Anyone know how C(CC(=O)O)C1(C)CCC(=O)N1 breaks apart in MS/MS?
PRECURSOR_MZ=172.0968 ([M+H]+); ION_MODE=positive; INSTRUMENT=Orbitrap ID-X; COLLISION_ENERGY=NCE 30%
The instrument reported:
55.054 (14, C4H7+), 81.070 (56, C6H9+), 83.085 (27, C6H11+), 84.081 (58, C5H10N+), 93.070 (18, C7H9+), 109.065 (100, C7H9O+), 111.080 (19, C7H11O+), 126.091 (76, C7H12NO+), 127.075 (54, C7H11O2+), 137.060 (71, C8H9O2+), 154.086 (63, C8H12NO2+), 172.097 (12, C8H14NO3+)
